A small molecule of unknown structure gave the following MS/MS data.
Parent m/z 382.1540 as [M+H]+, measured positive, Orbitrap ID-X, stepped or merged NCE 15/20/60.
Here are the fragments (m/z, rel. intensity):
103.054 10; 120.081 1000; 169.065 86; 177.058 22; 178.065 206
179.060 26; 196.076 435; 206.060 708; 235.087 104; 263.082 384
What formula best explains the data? C24H19N3O2. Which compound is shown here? 2'-cyano-N-[2-(2,3-dihydro-1H-indol-1-yl)-2-oxoethyl]-[1,1'-biphenyl]-2-carboxamide. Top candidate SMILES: N#Cc1ccccc1-c1ccccc1C(=O)NCC(=O)N1CCc2ccccc21.
